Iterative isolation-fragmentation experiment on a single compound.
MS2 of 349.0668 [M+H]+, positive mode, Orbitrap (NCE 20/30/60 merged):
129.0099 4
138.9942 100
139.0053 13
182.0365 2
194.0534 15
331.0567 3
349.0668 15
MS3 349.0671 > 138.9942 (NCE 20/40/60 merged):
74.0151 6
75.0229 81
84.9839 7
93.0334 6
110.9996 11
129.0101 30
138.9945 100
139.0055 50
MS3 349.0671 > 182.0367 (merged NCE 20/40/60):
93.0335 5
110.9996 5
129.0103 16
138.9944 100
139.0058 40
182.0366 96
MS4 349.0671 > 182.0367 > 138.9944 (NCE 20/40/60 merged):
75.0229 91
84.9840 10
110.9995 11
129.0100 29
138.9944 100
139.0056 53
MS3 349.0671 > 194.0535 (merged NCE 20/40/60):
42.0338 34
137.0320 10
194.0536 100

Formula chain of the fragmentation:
C13H13ClF3N4O2+ -(C4H4F3N3O)-> C9H9ClNO+ -(C2H5N)-> C7H4ClO+
C13H13ClF3N4O2+ -(C7H6ClNO)-> C6H7F3N3O+
Question: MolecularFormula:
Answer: C13H12ClF3N4O2
Question: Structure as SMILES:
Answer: Cn1c(C(F)(F)F)nn(CCNC(=O)c2ccccc2Cl)c1=O
